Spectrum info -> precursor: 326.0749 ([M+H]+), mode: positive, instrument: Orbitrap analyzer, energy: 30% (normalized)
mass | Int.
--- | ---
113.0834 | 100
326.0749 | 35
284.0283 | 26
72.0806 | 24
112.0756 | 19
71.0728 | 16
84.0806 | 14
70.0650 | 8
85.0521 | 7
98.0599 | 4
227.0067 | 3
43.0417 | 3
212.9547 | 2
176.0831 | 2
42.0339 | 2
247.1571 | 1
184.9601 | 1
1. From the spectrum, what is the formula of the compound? C15H20BrNO2
2. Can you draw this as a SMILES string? CC(C)c1ccc(OCC(=O)N2CCCC2)c(Br)c1
